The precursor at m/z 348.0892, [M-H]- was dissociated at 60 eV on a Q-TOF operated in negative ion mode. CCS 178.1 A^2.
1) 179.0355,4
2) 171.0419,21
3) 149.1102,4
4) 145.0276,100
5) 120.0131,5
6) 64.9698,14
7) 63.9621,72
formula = C15H18F3NO3S
fragments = 171.0419 C9H6F3-, 145.0276 C7H4F3-, 120.0131 C3H6NO2S-, 64.9698 HO2S-, 63.9621 O2S-
name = N-(1,1-dioxo-1lambda6-thian-4-yl)-3-[3-(trifluoromethyl)phenyl]propanamide
smiles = O=C(CCc1cccc(C(F)(F)F)c1)NC1CCS(=O)(=O)CC1
